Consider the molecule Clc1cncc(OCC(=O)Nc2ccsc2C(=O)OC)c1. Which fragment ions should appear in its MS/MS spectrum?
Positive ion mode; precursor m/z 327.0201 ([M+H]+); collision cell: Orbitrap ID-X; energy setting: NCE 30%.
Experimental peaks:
126.001 15 C5H4NOS+
130.005 8 C5H5ClNO+
138.001 30 C6H4NOS+
142.005 5 C6H5ClNO+
156.011 34 C6H6NO2S+
167.004 23
170.000 3 C7H5ClNO2+
170.027 9 C7H8NO2S+
184.006 5 C7H6NO3S+
188.928 4
198.022 38 C8H8NO3S+
251.004 13 C11H8ClN2OS+
276.983 14 C12H6ClN2O2S+
294.994 100 C12H8ClN2O3S+
327.018 8
